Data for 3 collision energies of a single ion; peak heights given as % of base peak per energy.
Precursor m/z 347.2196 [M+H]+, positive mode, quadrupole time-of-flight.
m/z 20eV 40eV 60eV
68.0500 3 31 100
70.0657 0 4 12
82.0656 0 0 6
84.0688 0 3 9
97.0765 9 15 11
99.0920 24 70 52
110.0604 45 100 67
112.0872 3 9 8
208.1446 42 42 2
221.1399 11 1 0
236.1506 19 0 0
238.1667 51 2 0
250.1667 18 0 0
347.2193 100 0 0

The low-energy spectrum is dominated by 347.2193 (C17H27N6O2+), the high-energy spectrum by 68.0500 (C4H6N+).
fragments: 250.1667 C12H20N5O+, 238.1667 C11H20N5O+, 236.1506 C11H18N5O+, 221.1399 C11H17N4O+, 208.1446 C11H18N3O+, 110.0604 C6H8NO+, 99.0920 C5H11N2+, 97.0765 C5H9N2+
formula: C17H26N6O2
smiles: Cc1cc(NC(=O)CN2CCN(Cc3c(C)noc3C)CC2)n(C)n1
